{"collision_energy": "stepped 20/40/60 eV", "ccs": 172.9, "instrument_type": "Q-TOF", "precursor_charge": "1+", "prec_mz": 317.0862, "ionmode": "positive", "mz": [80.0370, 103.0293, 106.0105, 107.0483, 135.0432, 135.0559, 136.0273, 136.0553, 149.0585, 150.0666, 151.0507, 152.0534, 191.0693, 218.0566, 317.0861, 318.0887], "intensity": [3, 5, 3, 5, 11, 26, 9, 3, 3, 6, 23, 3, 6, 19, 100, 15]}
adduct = [M+H]+
formula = C12H11F3N4O3
smiles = COc1ccc(-c2noc(CC(=O)NCC(F)(F)F)n2)cn1
name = 2-[3-(6-methoxypyridin-3-yl)-1,2,4-oxadiazol-5-yl]-N-(2,2,2-trifluoroethyl)acetamide
